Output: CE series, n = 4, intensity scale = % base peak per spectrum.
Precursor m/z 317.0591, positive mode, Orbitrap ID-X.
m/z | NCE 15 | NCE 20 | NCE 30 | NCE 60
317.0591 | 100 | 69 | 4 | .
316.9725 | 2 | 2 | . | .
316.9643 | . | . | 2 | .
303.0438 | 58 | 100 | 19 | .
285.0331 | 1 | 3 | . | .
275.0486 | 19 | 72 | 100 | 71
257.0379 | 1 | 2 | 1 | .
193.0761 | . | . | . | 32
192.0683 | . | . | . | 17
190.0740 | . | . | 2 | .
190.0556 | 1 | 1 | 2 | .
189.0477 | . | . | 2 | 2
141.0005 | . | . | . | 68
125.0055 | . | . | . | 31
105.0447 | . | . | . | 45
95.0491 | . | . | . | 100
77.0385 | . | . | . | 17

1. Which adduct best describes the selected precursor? [M+H]+
2. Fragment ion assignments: 303.0438 C14H11N2O4S+, 275.0486 C13H11N2O3S+, 141.0005 C6H5O2S+, 125.0055 C6H5OS+, 77.0385 C6H5+
3. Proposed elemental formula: C15H12N2O4S
4. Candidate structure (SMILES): COC(=O)c1ccc2c(ccn2S(=O)(=O)c2ccccc2)n1
